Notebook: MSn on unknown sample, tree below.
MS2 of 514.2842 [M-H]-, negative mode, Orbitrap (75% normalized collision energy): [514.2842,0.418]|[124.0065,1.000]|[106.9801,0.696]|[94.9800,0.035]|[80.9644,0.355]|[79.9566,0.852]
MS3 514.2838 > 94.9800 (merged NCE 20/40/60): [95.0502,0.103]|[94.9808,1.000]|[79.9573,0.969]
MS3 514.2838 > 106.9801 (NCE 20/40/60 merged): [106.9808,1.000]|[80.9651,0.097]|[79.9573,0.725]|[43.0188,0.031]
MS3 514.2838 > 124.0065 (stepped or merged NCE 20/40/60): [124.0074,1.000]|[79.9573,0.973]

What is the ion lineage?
C26H44NO7S- -(C25H41NO4)-> CH3O3S-
C26H44NO7S- -(C24H41NO4)-> C2H3O3S-
C26H44NO7S- -(C24H38O4)-> C2H6NO3S-
Chemical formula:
C26H45NO7S
Report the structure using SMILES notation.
CC(CCC(=O)NCCS(=O)(=O)O)C1CCC2C3C(O)CC4CC(O)CCC4(C)C3CC(O)C12C
Proposed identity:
Taurocholic acid
Reference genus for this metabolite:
Homo
